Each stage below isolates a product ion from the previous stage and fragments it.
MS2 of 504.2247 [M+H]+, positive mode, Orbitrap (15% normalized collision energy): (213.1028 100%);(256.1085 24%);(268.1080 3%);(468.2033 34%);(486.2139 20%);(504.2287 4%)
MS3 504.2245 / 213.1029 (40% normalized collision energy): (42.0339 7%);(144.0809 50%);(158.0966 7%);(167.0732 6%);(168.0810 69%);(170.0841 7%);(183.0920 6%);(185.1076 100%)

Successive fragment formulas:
C27H30N5O5+, minus C14H17N3O4 gives C13H13N2O+
1. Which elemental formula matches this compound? C27H29N5O5
2. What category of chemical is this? Organoheterocyclic compounds > Diazanaphthalenes > Benzodiazines
3. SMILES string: CC1(C)NC2N(C1=O)c1ccccc1C2(O)CC1C(=O)NC(O)(C(C)C)c2nc3ccccc3c(=O)n21
4. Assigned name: Scequinadoline I
5. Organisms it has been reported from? Pseudallescheria boydii
